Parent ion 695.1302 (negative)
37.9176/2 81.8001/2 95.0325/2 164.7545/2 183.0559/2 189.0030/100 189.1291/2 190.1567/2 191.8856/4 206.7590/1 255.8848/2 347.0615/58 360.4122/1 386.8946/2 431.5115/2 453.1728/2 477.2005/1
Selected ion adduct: [2M-H]-
Which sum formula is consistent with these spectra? C15H13FN4O3S
Which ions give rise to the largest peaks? 189.0030 C7H6FO3S-
Substructures: methoxy; sulfonamide; benzene ring; pyridine; pyrazole; aryl fluoride
Canonical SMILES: c1cc(-c2cc(NS(=O)(=O)c3ccc(OC)c(F)c3)[nH]n2)ccn1
Instrument: Bruker timsTOF Pro 2
Which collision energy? 60 eV
Collision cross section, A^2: 245.2
